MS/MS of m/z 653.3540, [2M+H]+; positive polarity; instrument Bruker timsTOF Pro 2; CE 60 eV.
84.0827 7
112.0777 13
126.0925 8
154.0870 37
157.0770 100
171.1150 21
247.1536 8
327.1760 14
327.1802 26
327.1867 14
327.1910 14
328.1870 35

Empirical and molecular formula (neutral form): C18H22N4O2. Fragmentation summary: 327.1802 C18H23N4O2+, 157.0770 C10H9N2+, 154.0870 C8H12NO2+, 126.0925 C7H12NO+, 84.0827 C5H10N+. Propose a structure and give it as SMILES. c1cccc(-c2cnc(CNC(=O)C3CCCN(C(C)=O)C3)[nH]2)c1.
